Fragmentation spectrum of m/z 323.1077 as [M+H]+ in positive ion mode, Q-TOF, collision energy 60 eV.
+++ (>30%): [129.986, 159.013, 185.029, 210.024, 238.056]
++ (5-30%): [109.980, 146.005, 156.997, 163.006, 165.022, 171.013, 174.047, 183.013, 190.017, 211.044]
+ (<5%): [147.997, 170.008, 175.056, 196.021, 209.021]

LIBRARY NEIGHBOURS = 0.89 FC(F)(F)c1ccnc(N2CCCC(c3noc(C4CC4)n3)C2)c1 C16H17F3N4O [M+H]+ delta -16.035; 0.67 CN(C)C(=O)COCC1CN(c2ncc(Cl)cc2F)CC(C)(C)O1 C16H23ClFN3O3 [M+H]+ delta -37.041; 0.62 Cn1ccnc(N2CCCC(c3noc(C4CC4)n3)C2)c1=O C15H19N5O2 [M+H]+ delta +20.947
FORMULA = C15H16ClFN4O
PRECURSOR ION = C15H17ClFN4O+
FRAGMENTS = 185.029 C8H7ClFN2+; 159.013 C6H5ClFN2+; 129.986 C5H2ClFN+
SMILES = C1(c2nc(C3CCCN(c4ncc(Cl)cc4F)C3)no2)CC1
